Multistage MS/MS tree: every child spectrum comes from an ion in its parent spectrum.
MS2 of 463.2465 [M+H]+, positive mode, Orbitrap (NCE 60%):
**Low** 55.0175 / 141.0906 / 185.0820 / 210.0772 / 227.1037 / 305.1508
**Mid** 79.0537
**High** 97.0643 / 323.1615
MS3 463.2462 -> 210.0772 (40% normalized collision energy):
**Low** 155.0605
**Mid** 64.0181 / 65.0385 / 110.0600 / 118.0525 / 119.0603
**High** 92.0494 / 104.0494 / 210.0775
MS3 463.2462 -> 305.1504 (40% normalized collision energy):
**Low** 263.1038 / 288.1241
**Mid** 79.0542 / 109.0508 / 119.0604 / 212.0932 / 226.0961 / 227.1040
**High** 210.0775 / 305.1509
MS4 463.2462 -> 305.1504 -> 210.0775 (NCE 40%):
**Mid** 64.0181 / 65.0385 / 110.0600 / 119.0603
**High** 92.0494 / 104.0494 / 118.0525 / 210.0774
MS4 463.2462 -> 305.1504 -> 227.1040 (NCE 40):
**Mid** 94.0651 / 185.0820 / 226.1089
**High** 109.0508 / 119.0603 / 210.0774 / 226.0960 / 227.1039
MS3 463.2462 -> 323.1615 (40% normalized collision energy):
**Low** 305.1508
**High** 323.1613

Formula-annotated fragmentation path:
C25H31N6O3+ -(C14H23NO3)-> C11H8N5+
C25H31N6O3+ -(C8H14O3)-> C17H17N6+ -(C6H9N)-> C11H8N5+
C25H31N6O3+ -(C8H12O2)-> C17H19N6O+
1. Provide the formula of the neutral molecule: C25H30N6O3
2. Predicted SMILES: Nc1ccc(-c2nc(N3CC4CCC(C3)O4)c3cnn(C4CCC5(CC4)OCCO5)c3n2)cc1
